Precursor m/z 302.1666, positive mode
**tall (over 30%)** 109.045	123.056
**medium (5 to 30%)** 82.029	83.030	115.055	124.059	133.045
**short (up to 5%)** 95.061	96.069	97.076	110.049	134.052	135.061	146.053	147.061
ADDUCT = [M+H]+
FORMULA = C17H20FN3O
FRAGMENTS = 123.056 C6H7N2O+, 109.045 C7H6F+, 82.029 C4H4NO+
DIAGNOSTIC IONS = 109.045 = fluorobenzyl
GROUPS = amide, benzene ring, pyrrolidine, pyrazole, aryl fluoride
SMILES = Cc1c(C(=O)N2CCCC2Cc2cccc(F)c2)cnn1C
INSTRUMENT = Bruker timsTOF Pro 2
COLLISION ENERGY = 60 eV
CCS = 167.5
